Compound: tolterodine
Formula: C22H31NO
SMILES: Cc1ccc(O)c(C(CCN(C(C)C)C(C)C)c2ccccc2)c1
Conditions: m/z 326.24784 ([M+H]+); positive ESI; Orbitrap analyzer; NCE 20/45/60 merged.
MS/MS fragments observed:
(60.08043 6)
(70.06473 6)
(72.08037 21)
(91.05382 22)
(93.06947 5)
(115.05373 5)
(117.06948 12)
(119.08512 21)
(121.06440 36)
(147.08007 38)
(179.08524 7)
(182.07227 13)
(197.09582 29)
(284.20100 7)
(326.24770 100)
